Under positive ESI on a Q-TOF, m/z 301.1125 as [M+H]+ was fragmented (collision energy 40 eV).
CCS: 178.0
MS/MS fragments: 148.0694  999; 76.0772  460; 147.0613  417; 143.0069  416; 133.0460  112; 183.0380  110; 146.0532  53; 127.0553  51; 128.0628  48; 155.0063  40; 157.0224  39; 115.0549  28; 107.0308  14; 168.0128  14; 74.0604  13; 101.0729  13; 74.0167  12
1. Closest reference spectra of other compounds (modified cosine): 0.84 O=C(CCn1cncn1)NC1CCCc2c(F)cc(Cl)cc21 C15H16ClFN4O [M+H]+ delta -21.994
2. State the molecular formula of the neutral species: C14H18ClFN2O2
3. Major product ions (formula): 148.0694 C10H9F+; 147.0613 C10H8F+; 143.0069 C7H5ClF+; 133.0460 C9H6F+; 76.0772 C3H10NO+
4. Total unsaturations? 6
5. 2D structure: CN(CCO)C(=O)NC1CC(c2ccc(F)c(Cl)c2)C1
6. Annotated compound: 1-[3-(3-chloro-4-fluorophenyl)cyclobutyl]-3-(2-hydroxyethyl)-3-methylurea
